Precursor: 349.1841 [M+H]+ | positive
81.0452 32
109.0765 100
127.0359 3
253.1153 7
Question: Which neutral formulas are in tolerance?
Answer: C10H24ClF3N8 (+1.1 ppm), C18H22F2N4O (+1.9 ppm), C18H30F2S2 (+3.2 ppm); 45 CHNOPSFCl formulas within 10 ppm
Question: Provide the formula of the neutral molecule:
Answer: C18H22F2N4O
Question: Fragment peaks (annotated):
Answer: 253.1153 C13H15F2N2O+; 127.0359 C7H5F2+; 109.0765 C6H9N2+; 81.0452 C4H5N2+
Question: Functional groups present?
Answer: lactam; secondary amine; benzene ring; pyrazole; aryl fluoride
Question: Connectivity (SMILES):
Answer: CCn1cc(CNC2CCCN(Cc3ccc(F)cc3F)C2=O)cn1
Question: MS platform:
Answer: Bruker timsTOF Pro 2
Question: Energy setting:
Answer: 20/40/60 eV combined
Question: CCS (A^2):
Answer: 186.9
